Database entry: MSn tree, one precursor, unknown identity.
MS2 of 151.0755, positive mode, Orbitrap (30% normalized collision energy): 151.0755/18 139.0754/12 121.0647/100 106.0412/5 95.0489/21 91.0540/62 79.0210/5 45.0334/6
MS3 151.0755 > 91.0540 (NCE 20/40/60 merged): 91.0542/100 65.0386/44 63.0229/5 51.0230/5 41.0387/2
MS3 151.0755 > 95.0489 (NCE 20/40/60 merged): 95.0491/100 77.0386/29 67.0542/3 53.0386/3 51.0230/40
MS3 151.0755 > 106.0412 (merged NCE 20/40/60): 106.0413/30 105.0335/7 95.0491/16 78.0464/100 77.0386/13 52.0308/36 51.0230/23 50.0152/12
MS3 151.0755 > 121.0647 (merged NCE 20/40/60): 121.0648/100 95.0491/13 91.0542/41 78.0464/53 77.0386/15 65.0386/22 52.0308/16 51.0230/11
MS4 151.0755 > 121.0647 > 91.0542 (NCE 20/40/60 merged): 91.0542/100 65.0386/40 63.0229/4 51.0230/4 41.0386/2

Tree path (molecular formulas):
C9H11O2+ -(C2H4O2)-> C7H7+
C9H11O2+ -(C3H4O)-> C6H7O+
C9H11O2+ -(C2H5O)-> C7H6O+
C9H11O2+ -(CH2O)-> C8H9O+ -(CH2O)-> C7H7+
Q: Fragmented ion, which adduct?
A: [M+H-H2O]+
Q: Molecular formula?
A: C9H12O3
Q: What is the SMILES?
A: COc1ccc(CO)c(OC)c1
Q: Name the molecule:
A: 2,4-Dimethoxybenzyl alcohol
